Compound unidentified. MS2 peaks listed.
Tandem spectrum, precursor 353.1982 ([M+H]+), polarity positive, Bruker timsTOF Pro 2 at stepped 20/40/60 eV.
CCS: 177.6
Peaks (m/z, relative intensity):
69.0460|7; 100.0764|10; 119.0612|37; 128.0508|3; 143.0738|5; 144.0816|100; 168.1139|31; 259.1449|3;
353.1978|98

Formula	C20H24N4O2
Smiles	O(C)C1CC(c2ncc[nH]2)N(C(=O)CCc2cn(C)c3ccccc23)C1
